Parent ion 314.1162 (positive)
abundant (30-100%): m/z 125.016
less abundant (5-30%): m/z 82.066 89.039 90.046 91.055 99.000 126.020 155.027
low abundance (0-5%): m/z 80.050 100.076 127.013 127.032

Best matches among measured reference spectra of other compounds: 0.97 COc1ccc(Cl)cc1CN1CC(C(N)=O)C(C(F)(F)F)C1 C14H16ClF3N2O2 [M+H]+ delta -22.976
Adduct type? [M+H]+
How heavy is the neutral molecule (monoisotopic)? 313.1081
From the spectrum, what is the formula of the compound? C15H20ClNO4
Key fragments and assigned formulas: 155.027 C8H8ClO+, 127.032 C7H8Cl+, 125.016 C7H6Cl+, 99.000 C5H4Cl+, 91.055 C7H7+, 89.039 C7H5+, 82.066 C5H8N+
Identify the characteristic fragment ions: 125.016 = chlorobenzyl; 91.055 = benzyl/tropylium
Deduced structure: C(C(=O)N1CC(OC)CC1CO)c1cc(Cl)ccc1OC
Which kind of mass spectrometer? Bruker timsTOF Pro 2
Energy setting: 60 eV
CCS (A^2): 169.5
